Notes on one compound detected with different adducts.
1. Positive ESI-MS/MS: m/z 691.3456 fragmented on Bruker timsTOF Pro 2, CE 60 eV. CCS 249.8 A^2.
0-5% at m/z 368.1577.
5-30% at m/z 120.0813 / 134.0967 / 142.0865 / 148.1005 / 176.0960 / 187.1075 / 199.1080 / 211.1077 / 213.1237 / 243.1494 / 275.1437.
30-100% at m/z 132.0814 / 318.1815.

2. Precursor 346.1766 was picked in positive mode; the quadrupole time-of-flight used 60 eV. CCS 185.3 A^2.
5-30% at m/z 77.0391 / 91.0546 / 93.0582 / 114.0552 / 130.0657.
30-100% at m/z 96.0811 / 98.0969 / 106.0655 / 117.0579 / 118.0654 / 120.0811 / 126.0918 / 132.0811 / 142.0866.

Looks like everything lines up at 345.1692 from 691.3456 as [2M+H]+, 345.1693 from 346.1766 as [M+H]+ neutral.
- Empirical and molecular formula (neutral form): C18H23N3O4
- Fragment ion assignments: from the [M+H]+ precursor, 142.0866 C7H12NO2+; 132.0811 C9H10N+; 120.0811 C8H10N+; 118.0654 C8H8N+; 96.0811 C6H10N+
- What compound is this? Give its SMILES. O=C(O)CN1CCCCC(N2CCN(c3ccccc3)C(=O)C2)C1=O
